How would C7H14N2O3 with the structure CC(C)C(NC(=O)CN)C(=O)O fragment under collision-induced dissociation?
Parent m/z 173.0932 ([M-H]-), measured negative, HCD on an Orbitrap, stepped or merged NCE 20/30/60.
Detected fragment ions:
mz:73.0403 int:25 annotation:C2H5N2O-
mz:100.0766 int:3 annotation:C5H10NO-
mz:116.0714 int:79 annotation:C5H10NO2-
mz:127.0872 int:4 annotation:C6H11N2O-
mz:129.1030 int:100 annotation:C6H13N2O-
mz:173.0929 int:99 annotation:C7H13N2O3-
